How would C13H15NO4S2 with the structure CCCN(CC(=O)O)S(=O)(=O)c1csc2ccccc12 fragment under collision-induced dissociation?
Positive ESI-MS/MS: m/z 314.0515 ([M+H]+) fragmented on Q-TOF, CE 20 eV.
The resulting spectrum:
+++ (over 30%)	196.973 [C8H5O2S2+]	268.046 [C12H14NO2S2+]
++ (5 to 30%)	149.006	72.081 [C4H10N+]	133.012 [C8H5S+]	135.027 [C8H7S+]
+ (up to 5%)	152.039 [C4H10NO3S+]
CCS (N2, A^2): 160.7
